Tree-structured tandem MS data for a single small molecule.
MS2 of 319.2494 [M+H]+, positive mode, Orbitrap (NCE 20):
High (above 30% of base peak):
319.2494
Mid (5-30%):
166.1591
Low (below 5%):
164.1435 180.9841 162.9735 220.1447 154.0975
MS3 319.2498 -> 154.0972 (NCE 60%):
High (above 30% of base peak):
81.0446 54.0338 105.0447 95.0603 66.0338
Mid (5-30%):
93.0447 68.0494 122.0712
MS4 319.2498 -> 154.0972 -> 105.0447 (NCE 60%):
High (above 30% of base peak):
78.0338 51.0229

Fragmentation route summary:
C18H31N4O+ -(C11H19N)-> C7H12N3O+ -(CH7NO)-> C6H5N2+
Formula: C18H30N4O
SMILES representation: C1(Nc2cc(C)nc(COC)n2)CCN(CC2CCCC2)CC1
